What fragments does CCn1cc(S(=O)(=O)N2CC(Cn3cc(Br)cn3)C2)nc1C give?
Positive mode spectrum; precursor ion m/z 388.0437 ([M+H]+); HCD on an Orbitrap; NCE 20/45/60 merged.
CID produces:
<peaks>
56.049 35
94.065 6
109.076 8
111.092 6
119.060 4
137.107 8
158.955 5
184.971 8
191.048 44
198.986 15
242.096 10
388.043 100
</peaks>
